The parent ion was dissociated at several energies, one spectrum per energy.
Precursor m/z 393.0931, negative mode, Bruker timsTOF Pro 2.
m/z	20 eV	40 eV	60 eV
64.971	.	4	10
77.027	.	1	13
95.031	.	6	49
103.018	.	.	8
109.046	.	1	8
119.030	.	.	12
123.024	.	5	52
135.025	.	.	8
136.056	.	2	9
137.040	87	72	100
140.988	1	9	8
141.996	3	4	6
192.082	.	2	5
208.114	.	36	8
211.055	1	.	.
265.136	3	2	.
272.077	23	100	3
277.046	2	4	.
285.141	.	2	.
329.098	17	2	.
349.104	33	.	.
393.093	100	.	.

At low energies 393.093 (C18H18FN2O5S-) dominates the spectrum; 137.040 (C8H6FO-) does so at high energies.
1. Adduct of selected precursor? [M-H]-
2. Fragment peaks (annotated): 349.104 C17H18FN2O3S-, 272.077 C12H15FNO3S-, 208.114 C12H15FNO-, 137.040 C8H6FO-, 119.030 C8H4F-, 95.031 C6H4F-, 77.027 C5H3N-
3. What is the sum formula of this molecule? C18H19FN2O5S
4. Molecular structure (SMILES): CC1(C)COC(c2cccc(F)c2)CN1S(=O)(=O)c1cncc(C(=O)O)c1
